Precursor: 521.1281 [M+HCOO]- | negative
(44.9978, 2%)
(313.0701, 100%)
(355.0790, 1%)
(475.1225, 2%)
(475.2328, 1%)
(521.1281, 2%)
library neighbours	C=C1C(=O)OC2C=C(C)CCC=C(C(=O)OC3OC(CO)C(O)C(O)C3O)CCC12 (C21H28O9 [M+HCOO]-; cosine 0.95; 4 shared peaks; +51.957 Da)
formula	C23H24O11
fragments	313.0701 C17H13O6-
rdbe	12
np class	Shikimates and Phenylpropanoids; Flavonoids; Flavones
smiles	COc1cc2oc(-c3ccc(OC4OC(CO)C(O)C(O)C4O)cc3)cc(=O)c2c(O)c1OC
name	Cirsimarin
main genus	Cirsium
instrument	Orbitrap ID-X
collision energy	15% (normalized)
